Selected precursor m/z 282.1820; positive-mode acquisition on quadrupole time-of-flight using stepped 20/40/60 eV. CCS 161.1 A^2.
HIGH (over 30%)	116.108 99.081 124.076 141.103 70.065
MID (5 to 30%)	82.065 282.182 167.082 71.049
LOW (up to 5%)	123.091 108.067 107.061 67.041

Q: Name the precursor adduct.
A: [M+H]+
Q: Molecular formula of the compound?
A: C14H23N3O3
Q: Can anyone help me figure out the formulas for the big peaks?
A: 141.103 C7H13N2O+, 124.076 C7H10NO+, 116.108 C6H14NO+, 99.081 C6H11O+, 70.065 C4H8N+
Q: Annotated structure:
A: CCOC1CC(NC(=O)NCCc2c(C)noc2C)C1
